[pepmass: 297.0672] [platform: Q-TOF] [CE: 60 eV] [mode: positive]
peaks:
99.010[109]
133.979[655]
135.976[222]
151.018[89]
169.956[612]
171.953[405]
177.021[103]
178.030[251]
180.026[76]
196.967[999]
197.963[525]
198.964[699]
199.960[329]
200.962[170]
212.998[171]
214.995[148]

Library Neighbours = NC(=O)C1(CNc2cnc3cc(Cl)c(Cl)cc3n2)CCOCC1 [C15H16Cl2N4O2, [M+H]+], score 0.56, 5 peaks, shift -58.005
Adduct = [M+H]+
Neutral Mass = 296.0596
Formula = C13H14Cl2N4
Fragments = 196.967 C8H3Cl2N2+
Smiles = CN1CCN(c2cnc3cc(Cl)c(Cl)cc3n2)CC1
